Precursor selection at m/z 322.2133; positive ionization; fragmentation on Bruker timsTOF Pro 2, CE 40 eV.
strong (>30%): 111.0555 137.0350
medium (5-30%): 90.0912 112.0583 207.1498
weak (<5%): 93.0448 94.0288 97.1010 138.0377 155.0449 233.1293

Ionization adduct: [M+H]+. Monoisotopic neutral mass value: 321.2052. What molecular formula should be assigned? C17H27N3O3. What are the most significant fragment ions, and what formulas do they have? 207.1498 C12H19N2O+; 137.0350 C6H5N2O2+; 111.0555 C5H7N2O+; 94.0288 C5H4NO+; 90.0912 C4H12NO+. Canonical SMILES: CCC(CO)NC(=O)Nc1ncccc1OCC1CCCCC1.
